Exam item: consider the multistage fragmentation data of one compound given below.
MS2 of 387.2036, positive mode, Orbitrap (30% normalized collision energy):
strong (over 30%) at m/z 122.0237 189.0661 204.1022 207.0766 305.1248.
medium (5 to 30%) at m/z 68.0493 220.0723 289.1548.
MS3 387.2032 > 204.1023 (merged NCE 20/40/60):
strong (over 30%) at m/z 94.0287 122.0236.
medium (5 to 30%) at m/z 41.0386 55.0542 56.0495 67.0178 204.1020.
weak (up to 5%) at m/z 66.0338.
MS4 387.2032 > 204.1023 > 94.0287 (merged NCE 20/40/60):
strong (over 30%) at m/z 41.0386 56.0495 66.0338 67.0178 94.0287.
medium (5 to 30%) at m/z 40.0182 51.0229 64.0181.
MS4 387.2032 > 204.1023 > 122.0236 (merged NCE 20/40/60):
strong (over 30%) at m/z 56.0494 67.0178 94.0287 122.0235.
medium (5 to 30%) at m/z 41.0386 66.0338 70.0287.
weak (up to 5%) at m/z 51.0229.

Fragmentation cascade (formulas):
C20H27N4O4+ -(C8H13N3O2)-> C12H14NO2+ -(C7H10O)-> C5H4NO+
C20H27N4O4+ -(C8H13N3O2)-> C12H14NO2+ -(C6H10)-> C6H4NO2+
1. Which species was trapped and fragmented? [M+H]+
2. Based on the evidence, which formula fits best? C20H26N4O4
3. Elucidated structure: CCc1nnc(C2CC(O)CN2C(=O)c2ccnc(OC3CCCCC3)c2)o1
4. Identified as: (3R,5R)-1-[2-(cyclohexyloxy)pyridine-4-carbonyl]-5-(5-ethyl-1,3,4-oxadiazol-2-yl)pyrrolidin-3-ol
